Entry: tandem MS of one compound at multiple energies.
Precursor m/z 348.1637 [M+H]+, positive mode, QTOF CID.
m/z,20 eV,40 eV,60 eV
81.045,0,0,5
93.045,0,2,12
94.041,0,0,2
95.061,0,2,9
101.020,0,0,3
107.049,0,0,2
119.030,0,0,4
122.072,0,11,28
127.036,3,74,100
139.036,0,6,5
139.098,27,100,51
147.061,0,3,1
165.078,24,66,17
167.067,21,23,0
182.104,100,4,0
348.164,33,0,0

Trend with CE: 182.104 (C7H12N5O+) dominant early, 127.036 (C7H5F2+) dominant late.
- Propose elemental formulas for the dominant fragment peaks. 182.104 C7H12N5O+, 167.067 C10H9F2+, 165.078 C7H9N4O+, 139.098 C6H11N4+, 127.036 C7H5F2+
- What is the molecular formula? C17H19F2N5O
- Elucidated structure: CN(C)c1ccnc(NC(=O)NC2(c3c(F)cccc3F)CCC2)n1
